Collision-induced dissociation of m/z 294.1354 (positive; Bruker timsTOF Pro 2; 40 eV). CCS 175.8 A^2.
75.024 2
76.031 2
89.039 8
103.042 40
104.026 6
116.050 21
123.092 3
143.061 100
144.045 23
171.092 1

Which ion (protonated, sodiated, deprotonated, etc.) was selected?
[M+H]+
Assigned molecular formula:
C16H15N5O
Assign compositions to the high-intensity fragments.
144.045 C9H6NO+; 116.050 C8H6N+; 103.042 C7H5N+; 89.039 C7H5+
Translate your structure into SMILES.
CCN(C(=O)c1ccc(-n2ccnn2)cc1)c1ccncc1
Q: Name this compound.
N-ethyl-N-(pyridin-4-yl)-4-(1H-1,2,3-triazol-1-yl)benzamide
